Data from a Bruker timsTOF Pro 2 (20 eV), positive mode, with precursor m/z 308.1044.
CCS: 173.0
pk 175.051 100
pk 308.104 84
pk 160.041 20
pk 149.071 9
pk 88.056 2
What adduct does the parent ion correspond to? [M+H]+. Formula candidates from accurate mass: C14H14FN3O4 (+0.9 ppm), C10H13N9OS (+2.4 ppm), C15H10FN7 (-3.4 ppm), C13H19ClFNO4 (-5.0 ppm), C9H17N5O5S (+6.8 ppm); 47 CHNOPSFCl formulas within 10 ppm. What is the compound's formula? C14H14FN3O4. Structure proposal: Cn1c(=O)[nH]c2ccc(C(=O)N3CCC(F)(C(=O)O)C3)cc21.
